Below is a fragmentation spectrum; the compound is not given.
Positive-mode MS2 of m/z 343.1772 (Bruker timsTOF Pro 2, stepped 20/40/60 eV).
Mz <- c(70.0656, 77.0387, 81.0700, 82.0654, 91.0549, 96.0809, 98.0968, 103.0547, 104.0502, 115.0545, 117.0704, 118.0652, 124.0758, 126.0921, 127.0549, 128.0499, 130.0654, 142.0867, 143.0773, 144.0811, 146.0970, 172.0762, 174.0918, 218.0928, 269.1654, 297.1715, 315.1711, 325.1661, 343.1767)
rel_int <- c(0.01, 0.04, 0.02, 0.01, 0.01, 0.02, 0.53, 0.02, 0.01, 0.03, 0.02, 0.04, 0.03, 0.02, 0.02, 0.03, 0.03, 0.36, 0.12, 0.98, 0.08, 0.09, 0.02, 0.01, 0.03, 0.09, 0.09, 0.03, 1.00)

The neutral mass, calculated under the [M+H]+ assumption, is 343.1772 - 1.0073 = 342.1699 Da.
Got 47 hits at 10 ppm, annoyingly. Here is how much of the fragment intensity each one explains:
C9H24FN8O3P +1.8 ppm, 90%
C18H22N4O3 +2.1 ppm, 95%
C12H23N8O2P +5.2 ppm, 95%
C11H19FN10O2 +6.7 ppm, 88%
Result: C18H22N4O3 (+2.1 ppm, RDBE 10). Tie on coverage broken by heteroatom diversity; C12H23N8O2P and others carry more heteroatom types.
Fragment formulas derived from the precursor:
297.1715 C17H21N4O+, loss of formic acid (or H2O + CO) (CH2O2)
142.0867 C7H12NO2+, loss of C11H11N3O
118.0652 C8H8N+, loss of C10H15N3O3
98.0968 C6H12N+, loss of C12H11N3O3
77.0387 C6H5+, loss of C12H18N4O3; phenyl
Suggested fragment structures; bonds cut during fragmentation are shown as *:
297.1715 *C1(C)CCCN(C(=O)Cc2nnn(-c3ccccc3)c2C)C1
142.0867 *N1CCCC(C)(C(=O)O)C1
98.0968 *N1CCCC(*)(C)C1
77.0387 *c1ccccc1
What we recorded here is 3-methyl-1-[2-(5-methyl-1-phenyl-1H-1,2,3-triazol-4-yl)acetyl]piperidine-3-carboxylic acid, with formula C18H22N4O3 and SMILES c1ccc(-n2nnc(CC(=O)N3CCCC(C)(C(=O)O)C3)c2C)cc1.
